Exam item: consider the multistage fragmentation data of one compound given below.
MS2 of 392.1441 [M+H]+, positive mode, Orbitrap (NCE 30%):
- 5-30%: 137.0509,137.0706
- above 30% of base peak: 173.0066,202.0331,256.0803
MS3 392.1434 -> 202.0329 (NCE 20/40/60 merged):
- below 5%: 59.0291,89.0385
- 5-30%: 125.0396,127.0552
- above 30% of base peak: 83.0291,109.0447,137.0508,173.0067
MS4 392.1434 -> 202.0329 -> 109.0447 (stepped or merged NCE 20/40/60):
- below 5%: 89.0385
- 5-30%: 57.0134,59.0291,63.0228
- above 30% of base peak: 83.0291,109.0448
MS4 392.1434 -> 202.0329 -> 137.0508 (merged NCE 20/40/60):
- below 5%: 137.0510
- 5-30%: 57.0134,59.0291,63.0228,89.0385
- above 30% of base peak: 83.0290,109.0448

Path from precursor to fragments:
C19H23FN3O3S+ -(C11H14N2O)-> C8H9FNO2S+ -(CH3NO2S)-> C7H6F+
FORMULA	C19H22FN3O3S
SMILES	Cc1cc(F)ccc1S(=O)(=O)N1CCC(COc2ccc(C3CC3)nn2)C1
